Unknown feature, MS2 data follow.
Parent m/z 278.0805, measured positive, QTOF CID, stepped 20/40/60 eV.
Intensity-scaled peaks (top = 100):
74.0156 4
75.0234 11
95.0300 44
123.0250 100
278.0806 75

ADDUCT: [M+H]+
FORMULA: C12H11F4NO2
SMILES: O=C(c1ccccc1F)N1CCC(O)(C(F)(F)F)C1
